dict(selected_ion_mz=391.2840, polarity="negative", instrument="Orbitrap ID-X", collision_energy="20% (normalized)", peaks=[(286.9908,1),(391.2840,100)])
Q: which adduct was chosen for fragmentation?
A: [M-H]-
Q: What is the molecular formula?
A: C24H40O4
